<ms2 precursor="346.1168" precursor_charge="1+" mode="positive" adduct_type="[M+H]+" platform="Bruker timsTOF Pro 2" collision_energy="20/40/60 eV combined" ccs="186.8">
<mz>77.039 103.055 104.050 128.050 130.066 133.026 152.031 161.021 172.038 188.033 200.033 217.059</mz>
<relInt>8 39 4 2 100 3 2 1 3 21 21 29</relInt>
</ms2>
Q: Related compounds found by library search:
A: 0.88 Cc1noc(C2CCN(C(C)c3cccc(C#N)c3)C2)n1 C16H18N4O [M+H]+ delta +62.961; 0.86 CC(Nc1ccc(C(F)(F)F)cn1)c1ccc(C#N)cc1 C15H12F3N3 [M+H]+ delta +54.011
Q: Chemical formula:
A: C18H14F3N3O
Q: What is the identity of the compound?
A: 4-[1-({[5-(trifluoromethyl)-1,3-benzoxazol-2-yl]methyl}amino)ethyl]benzonitrile
Q: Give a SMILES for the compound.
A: CC(NCc1nc2cc(C(F)(F)F)ccc2o1)c1ccc(C#N)cc1
